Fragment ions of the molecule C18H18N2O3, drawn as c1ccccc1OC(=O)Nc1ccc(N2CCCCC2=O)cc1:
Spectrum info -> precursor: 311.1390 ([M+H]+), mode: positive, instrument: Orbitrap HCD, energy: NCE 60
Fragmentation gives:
82.065 7 C5H8N+
95.049 100 C6H7O+
105.045 7 C6H5N2+
106.065 31 C7H8N+
133.039 6 C7H5N2O+
173.071 25 C10H9N2O+
217.097 50 C12H13N2O2+
